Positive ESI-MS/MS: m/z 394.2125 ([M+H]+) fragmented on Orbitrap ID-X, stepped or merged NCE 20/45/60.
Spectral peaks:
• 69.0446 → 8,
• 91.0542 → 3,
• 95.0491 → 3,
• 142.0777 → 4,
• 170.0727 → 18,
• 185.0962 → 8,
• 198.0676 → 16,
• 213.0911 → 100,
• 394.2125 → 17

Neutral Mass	393.2052
Precursor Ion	C23H28N3O3+
Fragments	213.0911 C14H13O2+; 198.0676 C13H10O2+; 170.0727 C12H10O+
Diagnostic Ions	91.0542 = benzyl/tropylium
Formula	C23H27N3O3
Rdbe	12
Groups	alcohol, methoxy, secondary amine, benzene ring, imidazole
Smiles	C1(NCc2ccc(Oc3ccccc3OC)cc2)CC(Cn2ccnc2)CC1O
